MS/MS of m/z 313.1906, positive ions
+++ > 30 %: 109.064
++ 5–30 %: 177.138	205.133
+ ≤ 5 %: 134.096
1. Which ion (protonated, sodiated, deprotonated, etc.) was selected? [M+H]+
2. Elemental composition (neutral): C19H24N2O2
3. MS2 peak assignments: 205.133 C12H17N2O+, 177.138 C11H17N2+, 134.096 C9H12N+, 109.064 C7H9O+
4. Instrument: Orbitrap ID-X
5. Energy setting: NCE 20%
